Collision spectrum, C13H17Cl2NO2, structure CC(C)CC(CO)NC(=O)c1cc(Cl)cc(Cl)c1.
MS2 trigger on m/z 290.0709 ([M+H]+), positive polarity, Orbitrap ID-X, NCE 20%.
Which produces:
- 30-100%: 55.054 [C4H7+] / 83.085 [C6H11+] / 172.956 [C7H3Cl2O+] / 189.982 [C7H6Cl2NO+] / 272.060 [C13H16Cl2NO+] / 290.071 [C13H18Cl2NO2+]
- 5-30%: 100.112 [C6H14N+]
- 0-5%: 201.982 [C8H6Cl2NO+] / 273.045 [C13H15Cl2O2+]
